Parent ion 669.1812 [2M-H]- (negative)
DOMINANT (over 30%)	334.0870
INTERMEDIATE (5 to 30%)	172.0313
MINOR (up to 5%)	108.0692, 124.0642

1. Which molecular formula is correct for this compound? C15H17N3O4S
2. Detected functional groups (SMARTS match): carboxylic acid, aniline nitrogen, sulfonamide, benzene ring, imidazole
3. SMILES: n1c(S(=O)(=O)N2CCc3cc(C(=O)O)ccc32)c[nH]c1C(C)C
4. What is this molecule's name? 1-{[2-(propan-2-yl)-1H-imidazol-4-yl]sulfonyl}-2,3-dihydro-1H-indole-5-carboxylic acid
5. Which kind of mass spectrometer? Bruker timsTOF Pro 2
6. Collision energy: 20/40/60 eV combined
7. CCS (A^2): 238.9
